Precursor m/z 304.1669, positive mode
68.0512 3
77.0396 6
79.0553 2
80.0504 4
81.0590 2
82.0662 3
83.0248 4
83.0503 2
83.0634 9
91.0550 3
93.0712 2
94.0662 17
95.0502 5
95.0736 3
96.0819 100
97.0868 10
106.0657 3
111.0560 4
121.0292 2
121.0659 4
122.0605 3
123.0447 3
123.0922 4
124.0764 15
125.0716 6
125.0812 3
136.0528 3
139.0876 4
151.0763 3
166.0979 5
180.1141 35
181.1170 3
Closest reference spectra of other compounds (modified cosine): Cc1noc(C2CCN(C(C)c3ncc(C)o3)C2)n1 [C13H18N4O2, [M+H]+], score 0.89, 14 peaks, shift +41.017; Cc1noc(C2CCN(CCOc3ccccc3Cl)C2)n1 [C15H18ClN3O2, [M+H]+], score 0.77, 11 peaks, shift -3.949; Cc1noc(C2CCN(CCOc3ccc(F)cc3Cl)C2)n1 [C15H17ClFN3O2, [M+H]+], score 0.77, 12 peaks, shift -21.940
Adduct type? [M+H]+
Possible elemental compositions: C11H24F3N3OS (+1.3 ppm), C16H21N3O3 (+4.4 ppm), C13H25ClF3NO (+6.4 ppm), C13H25N3O3S (-6.7 ppm), C9H18FN9O2 (+9.5 ppm); 22 CHNOPSFCl formulas within 10 ppm
Write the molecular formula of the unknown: C16H21N3O3
Structurally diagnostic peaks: 77.0396 = phenyl
Putative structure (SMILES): COc1ccccc1OCCN1CCC(c2nc(C)no2)C1
Name: 5-{1-[2-(2-methoxyphenoxy)ethyl]pyrrolidin-3-yl}-3-methyl-1,2,4-oxadiazole
Instrument: Bruker timsTOF Pro 2
Collision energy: 40 eV
